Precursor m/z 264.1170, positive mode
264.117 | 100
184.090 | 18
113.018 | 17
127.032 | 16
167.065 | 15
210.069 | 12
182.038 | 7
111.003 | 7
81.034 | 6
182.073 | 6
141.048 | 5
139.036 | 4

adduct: [M+H-CH3OH]+
formula: C14H21N3O2S
fragments: 210.069 C9H12N3OS+, 184.090 C8H14N3S+, 182.073 C8H12N3S+, 182.038 C7H8N3OS+, 167.065 C8H11N2S+, 127.032 C5H7N2S+, 113.018 C4H5N2S+, 81.034 C5H5O+
smiles: COC(C(=O)N1CCCN(c2nccs2)CC1)C1CC1
instrument: Bruker timsTOF Pro 2
collision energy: stepped 20/40/60 eV
ccs: 151.8
